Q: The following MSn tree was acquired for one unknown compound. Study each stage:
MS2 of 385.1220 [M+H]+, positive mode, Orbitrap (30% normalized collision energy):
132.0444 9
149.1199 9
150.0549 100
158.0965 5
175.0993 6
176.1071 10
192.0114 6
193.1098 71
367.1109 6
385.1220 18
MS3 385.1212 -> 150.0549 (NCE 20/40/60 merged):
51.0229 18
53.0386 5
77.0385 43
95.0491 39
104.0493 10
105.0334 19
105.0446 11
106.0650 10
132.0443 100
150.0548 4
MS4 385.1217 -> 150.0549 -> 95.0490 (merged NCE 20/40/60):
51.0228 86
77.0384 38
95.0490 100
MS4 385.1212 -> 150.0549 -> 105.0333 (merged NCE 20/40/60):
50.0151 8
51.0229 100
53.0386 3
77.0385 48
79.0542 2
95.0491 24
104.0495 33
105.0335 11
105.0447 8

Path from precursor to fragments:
C20H21N2O4S+ -(C12H13NO2S)-> C8H8NO2+ -(C2HNO)-> C6H7O+
C20H21N2O4S+ -(C12H13NO2S)-> C8H8NO2+ -(CH3NO)-> C7H5O+
1. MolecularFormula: C20H20N2O4S
2. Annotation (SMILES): n1cccc2cccc(S(=O)(=O)N(CCCC)c3ccccc3C(=O)O)c12
3. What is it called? 2-[butyl(quinolin-8-ylsulfonyl)amino]benzoic acid
